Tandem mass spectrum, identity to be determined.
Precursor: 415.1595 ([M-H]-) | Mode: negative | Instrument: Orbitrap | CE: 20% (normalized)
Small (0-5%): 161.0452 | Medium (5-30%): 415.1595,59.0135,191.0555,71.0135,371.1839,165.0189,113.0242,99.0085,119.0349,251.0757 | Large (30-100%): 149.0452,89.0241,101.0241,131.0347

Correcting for [M-H]-, the parent compound comes out at 415.1595 + 1.0073 = 416.1668 Da.
For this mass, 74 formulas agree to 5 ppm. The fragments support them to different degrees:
C20H29FO6S -0.3 ppm, 96%
C16H20N10O4 -0.3 ppm, 96%
C19H28O10 -3.5 ppm, 94%
Rather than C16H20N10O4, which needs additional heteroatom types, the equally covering C19H28O10 is selected (-3.5 ppm, RDBE 6).
The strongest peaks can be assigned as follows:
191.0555 C7H11O6-, loss of C12H16O4
149.0452 C5H9O5-, loss of C14H18O5
131.0347 C5H7O4-, loss of C14H20O6
113.0242 C5H5O3-, loss of C14H22O7; hexuronic-acid or hexose ring fragment
101.0241 C4H5O3-, loss of C15H22O7
99.0085 C4H3O3-, loss of C15H24O7
89.0241 C3H5O3-, loss of C16H22O7
71.0135 C3H3O2-, loss of C16H24O8
59.0135 C2H3O2-, loss of C17H24O8; acetate or sugar cross-ring ion
Matched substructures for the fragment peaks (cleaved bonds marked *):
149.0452 *OC1OCC(O)(CO)C1O
131.0347 *C1OCC(O)(CO)C1O
101.0241 *C1OCC(*)(O)C1O
99.0085 *C1OCC(*)(O)C1O
NP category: Shikimates and Phenylpropanoids / Phenylethanoids (C6-C2) / Phenylethanoids
Confirmed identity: Icariside D1, C19H28O10, OCC1(O)COC(OCC2OC(OCCc3ccccc3)C(O)C(O)C2O)C1O
